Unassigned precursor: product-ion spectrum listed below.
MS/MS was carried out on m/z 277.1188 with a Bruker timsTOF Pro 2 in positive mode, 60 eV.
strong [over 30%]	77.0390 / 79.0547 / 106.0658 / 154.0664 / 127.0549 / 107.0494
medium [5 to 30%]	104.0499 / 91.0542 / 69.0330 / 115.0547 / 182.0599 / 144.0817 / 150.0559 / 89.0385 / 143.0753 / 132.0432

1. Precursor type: [M+H]+
2. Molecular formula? C14H16N2O4
3. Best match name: 4-methyl-3-[1-(methylcarbamoyl)cyclopropaneamido]benzoic acid
4. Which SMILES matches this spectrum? CNC(=O)C1(C(=O)Nc2cc(C(=O)O)ccc2C)CC1
